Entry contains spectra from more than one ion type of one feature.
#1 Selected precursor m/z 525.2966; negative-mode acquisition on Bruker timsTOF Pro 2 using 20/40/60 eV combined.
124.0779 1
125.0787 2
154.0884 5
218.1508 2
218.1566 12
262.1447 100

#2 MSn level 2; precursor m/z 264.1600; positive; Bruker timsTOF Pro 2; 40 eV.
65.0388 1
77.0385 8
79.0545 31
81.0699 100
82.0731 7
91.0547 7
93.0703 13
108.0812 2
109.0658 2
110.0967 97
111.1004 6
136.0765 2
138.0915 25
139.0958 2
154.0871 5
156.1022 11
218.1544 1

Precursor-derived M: 263.1519 from 525.2966 as [2M-H]-; 263.1527 from 264.1600 as [M+H]+.
Composition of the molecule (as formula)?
C15H21NO3
Fragmentation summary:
from the [M+H]+ precursor, 138.0915 C8H12NO+, 110.0967 C7H12N+, 93.0703 C7H9+, 81.0699 C6H9+, 79.0545 C6H7+
Write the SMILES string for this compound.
O=C(C1CC2CC2C1)N1CC2CCCC2(C(=O)O)C1
